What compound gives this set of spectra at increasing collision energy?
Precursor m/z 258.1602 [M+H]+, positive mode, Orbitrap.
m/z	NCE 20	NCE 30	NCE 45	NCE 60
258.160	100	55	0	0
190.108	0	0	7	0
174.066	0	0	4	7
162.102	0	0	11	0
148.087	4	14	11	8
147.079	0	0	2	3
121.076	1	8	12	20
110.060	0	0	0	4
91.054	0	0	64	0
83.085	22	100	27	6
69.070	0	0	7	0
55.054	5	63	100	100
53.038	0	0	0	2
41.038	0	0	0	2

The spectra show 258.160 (C15H20N3O+) as the strongest signal at low energy, with 55.054 (C4H7+) taking its place at high energy.
Molecular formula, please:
C15H19N3O
Please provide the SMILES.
Cc1cccn2c(NC(=O)C(C)C3CCC3)cnc12
